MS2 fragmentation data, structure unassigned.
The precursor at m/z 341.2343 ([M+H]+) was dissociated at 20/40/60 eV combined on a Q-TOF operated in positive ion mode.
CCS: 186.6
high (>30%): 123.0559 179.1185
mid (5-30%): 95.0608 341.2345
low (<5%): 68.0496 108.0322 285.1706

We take [M+H]+, so the intact neutral weighs 341.2343 - 1.0073 = 340.2270 Da.
Within 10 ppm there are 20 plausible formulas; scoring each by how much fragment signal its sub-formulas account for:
C17H29FN4O2 -1.3 ppm, 99%
C20H28N4O +2.1 ppm, 99%
C18H33N2O2P -2.8 ppm, 99%
C19H33ClN2O -3.3 ppm, 99%
Coverage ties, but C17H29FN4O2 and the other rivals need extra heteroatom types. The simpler C20H28N4O is right (+2.1 ppm; RDBE 9).
Peak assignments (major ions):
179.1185 C10H15N2O+, loss of C10H14N2
123.0559 C6H7N2O+, loss of C14H22N2
95.0608 C5H7N2+, loss of C15H22N2O
Fragment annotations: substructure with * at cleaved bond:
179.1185 *C(=O)c1cnn(C(C)(C)C)c1CC
123.0559 *C(=O)c1cnn(*)c1CC
95.0608 *c1cnn(*)c1CC
The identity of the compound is C1(Nc2ccccc2)CCN(C(=O)c2cnn(C(C)(C)C)c2CC)C1, formula C20H28N4O.
